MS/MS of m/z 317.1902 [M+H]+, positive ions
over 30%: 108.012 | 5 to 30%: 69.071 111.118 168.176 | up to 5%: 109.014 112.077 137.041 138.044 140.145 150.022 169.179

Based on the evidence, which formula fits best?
C15H28N2O3S
Peak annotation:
168.176 C11H22N+, 150.022 C4H8NO3S+, 112.077 C6H10NO+, 111.118 C8H15+, 108.012 C2H6NO2S+, 69.071 C5H9+
Structure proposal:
CCC1CCC(N(C(=O)CCNS(C)(=O)=O)C2CC2)CC1
MS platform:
Bruker timsTOF Pro 2
Which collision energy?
40 eV
Collision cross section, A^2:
176.9
